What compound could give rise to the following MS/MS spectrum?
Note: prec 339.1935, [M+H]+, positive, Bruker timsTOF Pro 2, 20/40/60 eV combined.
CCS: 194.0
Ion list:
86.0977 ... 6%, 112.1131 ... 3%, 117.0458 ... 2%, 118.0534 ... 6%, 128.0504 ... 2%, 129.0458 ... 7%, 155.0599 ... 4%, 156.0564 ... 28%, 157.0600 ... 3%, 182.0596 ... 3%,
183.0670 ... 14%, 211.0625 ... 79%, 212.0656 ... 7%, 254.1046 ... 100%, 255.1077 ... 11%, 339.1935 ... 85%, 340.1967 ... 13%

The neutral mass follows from [M+H]+ as 339.1935 - 1.0073 = 338.1862 Da.
Got 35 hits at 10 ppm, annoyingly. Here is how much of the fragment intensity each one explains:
C18H22N6O +2.1 ppm, 88%
C10H26N8O3S +4.0 ppm, 73%
C13H22F4N6 +6.0 ppm, 69%
C17H26N2O5 +6.1 ppm, 74%
C15H28F2N2O2S +6.7 ppm, 71%
C18H22N6O accounts for the largest share of fragment intensity and is selected (+2.1 ppm, RDBE 11).
Explained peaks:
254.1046 C13H12N5O+, loss of piperidine (C5H11N)
211.0625 C11H7N4O+, loss of C7H16N2
183.0670 C10H7N4+, loss of C8H16N2O
156.0564 C9H6N3+, loss of C9H17N3O
155.0599 C10H7N2+, loss of C8H16N4O
86.0977 C5H12N+, loss of C13H11N5O
Result: 4-(5-amino-4-cyano-1H-pyrazol-1-yl)-N-[2-(piperidin-1-yl)ethyl]benzamide | C18H22N6O | N#Cc1cnn(-c2ccc(C(=O)NCCN3CCCCC3)cc2)c1N
